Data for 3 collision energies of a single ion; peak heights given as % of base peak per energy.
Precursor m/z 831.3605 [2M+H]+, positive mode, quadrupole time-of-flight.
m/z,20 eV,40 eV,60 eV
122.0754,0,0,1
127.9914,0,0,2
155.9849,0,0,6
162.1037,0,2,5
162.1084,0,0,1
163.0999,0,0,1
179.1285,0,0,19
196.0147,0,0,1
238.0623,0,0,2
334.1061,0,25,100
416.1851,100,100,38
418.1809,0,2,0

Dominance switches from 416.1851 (C21H27ClN5O2+) to 334.1061 (C15H17ClN5O2+) across the collision energy range.
- Fragmentation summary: 416.1851 C21H27ClN5O2+, 334.1061 C15H17ClN5O2+, 179.1285 C9H15N4+
- Which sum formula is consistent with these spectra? C21H26ClN5O2
- Canonical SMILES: O=C(NCc1nnc(C2CC2)n1C1CC1)c1cnc(OC2CCCCC2)c(Cl)c1
